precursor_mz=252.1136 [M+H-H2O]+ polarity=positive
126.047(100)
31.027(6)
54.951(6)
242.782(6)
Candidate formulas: C10H18F3N3S (-1.7 ppm), C12H16FN3O3 (-2.5 ppm), C7H19N5O4S (+4.1 ppm), C11H21ClFNO3 (-9.3 ppm); 19 CHNOPSFCl formulas within 10 ppm
Predicted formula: C12H16FN3O3
2D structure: O=C(O)C(CNc1ncc(F)cn1)C1CCOCC1
Instrument: Bruker timsTOF Pro 2
CE: 60 eV
CCS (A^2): 149.5
